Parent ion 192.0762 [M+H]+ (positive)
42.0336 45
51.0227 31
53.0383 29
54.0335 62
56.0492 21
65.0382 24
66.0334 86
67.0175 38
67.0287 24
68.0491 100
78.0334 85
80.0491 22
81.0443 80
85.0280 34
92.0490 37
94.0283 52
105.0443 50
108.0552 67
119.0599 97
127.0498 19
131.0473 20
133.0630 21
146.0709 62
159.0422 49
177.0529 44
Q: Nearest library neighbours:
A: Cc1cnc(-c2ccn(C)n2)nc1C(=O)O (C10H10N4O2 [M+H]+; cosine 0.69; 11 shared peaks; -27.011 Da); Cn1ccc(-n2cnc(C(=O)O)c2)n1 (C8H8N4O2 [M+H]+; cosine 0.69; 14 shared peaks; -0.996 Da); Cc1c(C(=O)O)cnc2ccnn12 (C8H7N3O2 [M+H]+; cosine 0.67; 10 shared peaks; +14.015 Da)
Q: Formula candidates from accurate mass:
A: C9H9N3O2 (-2.9 ppm)
Q: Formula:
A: C9H9N3O2
Q: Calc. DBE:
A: 7
Q: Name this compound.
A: 2,7-dimethylpyrazolo[1,5-a]pyrimidine-6-carboxylic acid
Q: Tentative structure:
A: Cc1cc2ncc(C(=O)O)c(C)n2n1
Q: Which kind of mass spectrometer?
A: Orbitrap ID-X
Q: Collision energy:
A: 60% (normalized)
